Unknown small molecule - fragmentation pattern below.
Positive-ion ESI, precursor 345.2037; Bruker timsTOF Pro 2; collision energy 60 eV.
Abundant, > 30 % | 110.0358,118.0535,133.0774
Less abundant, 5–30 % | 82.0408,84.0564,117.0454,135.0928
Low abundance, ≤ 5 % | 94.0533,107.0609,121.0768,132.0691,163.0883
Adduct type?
[M+H]+
Exact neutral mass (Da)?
344.1961
The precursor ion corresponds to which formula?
C17H25N6O2+
Key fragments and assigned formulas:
135.0928 C8H11N2+, 133.0774 C8H9N2+, 118.0535 C7H6N2+, 110.0358 C4H4N3O+, 82.0408 C3H4N3+
What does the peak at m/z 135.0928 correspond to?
C8H11N2+
Q: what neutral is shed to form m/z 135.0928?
C9H14N4O2
What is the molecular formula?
C17H24N6O2
Calc. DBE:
9
Which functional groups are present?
urea, pyrazole, pyrimidine
Structure, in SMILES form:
N(C(=O)Nc1ccnn1C(C)(C)C)C1(c2ncccn2)CCOCC1
Substance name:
3-(1-tert-butyl-1H-pyrazol-5-yl)-1-[4-(pyrimidin-2-yl)oxan-4-yl]urea
